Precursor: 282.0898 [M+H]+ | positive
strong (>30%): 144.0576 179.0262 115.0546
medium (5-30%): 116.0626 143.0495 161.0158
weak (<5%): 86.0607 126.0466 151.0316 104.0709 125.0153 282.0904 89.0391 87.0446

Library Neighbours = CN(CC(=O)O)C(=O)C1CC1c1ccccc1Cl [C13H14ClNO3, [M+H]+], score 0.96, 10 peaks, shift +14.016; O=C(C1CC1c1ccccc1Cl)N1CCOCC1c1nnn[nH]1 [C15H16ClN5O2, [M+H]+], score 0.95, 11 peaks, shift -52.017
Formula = C14H16ClNO3
Fragments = 179.0262 C10H8ClO+, 161.0158 C10H6Cl+, 143.0495 C10H7O+, 116.0626 C9H8+, 115.0546 C9H7+
Smiles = O=C(O)CCCNC(=O)C1CC1c1ccccc1Cl
Name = 4-{[2-(2-chlorophenyl)cyclopropyl]formamido}butanoic acid
Instrument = Bruker timsTOF Pro 2
Collision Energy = 20/40/60 eV combined
